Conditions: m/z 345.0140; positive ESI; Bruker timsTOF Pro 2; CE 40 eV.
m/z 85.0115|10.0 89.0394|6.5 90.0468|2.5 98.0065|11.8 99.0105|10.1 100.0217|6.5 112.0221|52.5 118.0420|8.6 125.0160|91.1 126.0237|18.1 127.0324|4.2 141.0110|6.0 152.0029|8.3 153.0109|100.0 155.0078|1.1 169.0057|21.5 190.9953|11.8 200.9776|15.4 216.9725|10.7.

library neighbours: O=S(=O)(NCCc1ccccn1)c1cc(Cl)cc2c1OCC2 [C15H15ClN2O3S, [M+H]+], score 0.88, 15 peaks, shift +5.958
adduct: [M+H]+
formula: C13H13ClN2O3S2
fragments: 200.9776 C8H6ClO2S+, 153.0109 C8H6ClO+, 125.0160 C7H6Cl+, 112.0221 C5H6NS+, 98.0065 C4H4NS+
diagnostic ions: 125.0160 = chlorobenzyl
smiles: O=S(=O)(NCCc1cscn1)c1cc(Cl)cc2c1OCC2
